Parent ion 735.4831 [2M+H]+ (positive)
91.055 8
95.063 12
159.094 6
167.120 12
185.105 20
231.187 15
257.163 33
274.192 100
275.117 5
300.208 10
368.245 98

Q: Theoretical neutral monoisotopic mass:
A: 367.2372
Q: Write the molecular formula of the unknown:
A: C21H29N5O
Q: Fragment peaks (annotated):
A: 368.245 C21H30N5O+; 274.192 C16H24N3O+; 257.163 C16H21N2O+
Q: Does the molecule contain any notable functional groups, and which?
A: tertiary amine, urea, benzene ring, piperidine, pyrrolidine, pyrazole
Q: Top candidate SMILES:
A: CC(NC(=O)N1CCC2(CCN(Cc3ccccc3)CC2)C1)c1cn[nH]c1
Q: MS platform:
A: Bruker timsTOF Pro 2
Q: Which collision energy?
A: 60 eV
Q: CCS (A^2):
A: 272.4
